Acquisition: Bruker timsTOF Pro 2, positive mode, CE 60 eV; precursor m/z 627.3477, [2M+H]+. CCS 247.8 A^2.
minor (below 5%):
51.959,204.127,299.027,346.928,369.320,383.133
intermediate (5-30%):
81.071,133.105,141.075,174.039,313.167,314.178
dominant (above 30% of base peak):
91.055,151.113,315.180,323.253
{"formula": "C16H27NO3S", "fragments": "314.178 C16H28NO3S+; 151.113 C10H15O+; 91.055 C7H7+; 81.071 C6H9+", "smiles": "O=C(NCC1CCCCS1(=O)=O)C1CC1C1CCCCC1"}
